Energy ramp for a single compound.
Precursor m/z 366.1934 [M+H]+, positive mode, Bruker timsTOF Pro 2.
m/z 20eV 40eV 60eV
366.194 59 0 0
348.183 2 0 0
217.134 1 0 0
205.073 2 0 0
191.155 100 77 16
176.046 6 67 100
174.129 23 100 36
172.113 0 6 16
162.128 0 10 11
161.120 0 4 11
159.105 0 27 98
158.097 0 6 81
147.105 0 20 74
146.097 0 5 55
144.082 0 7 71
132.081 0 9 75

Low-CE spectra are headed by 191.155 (C12H19N2+); high-CE spectra are headed by 176.046 (C8H6N3O2+).
1. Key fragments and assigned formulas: 191.155 C12H19N2+, 176.046 C8H6N3O2+, 174.129 C12H16N+, 172.113 C12H14N+, 162.128 C11H16N+, 161.120 C11H15N+, 159.105 C11H13N+, 158.097 C11H12N+
2. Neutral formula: C20H23N5O2
3. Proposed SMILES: CN(C)c1cccc(C2CCCN2C(=O)c2cnc3c(cnn3C)c2O)c1
